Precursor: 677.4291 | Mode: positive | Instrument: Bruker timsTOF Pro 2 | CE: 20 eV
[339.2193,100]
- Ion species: [2M+H]+
- Which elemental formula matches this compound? C20H26N4O
- Fragmentation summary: 339.2193 C20H27N4O+
